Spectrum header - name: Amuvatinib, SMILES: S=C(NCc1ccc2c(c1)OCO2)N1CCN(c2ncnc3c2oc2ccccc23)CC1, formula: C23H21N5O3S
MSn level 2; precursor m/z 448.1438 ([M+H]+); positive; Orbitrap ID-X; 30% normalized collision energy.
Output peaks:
**+++, 30-100%** 135.0442 [C8H7O2+], 255.1246 [C14H15N4O+]
**++, 5-30%** 212.0824 [C12H10N3O+]
**+, 0-5%** 297.0812 [C15H13N4OS+]
